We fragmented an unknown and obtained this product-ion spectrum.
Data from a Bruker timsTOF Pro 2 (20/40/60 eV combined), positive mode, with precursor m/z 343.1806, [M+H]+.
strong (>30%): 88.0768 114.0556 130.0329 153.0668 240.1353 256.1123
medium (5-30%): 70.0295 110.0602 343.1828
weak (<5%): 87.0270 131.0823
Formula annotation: C15H26N4O3S
Functional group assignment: urea; thioether; piperidine; morpholine
Proposed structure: C1CC(NC(=O)N2CCOCC2)CCN1C(=O)N1CCSCC1
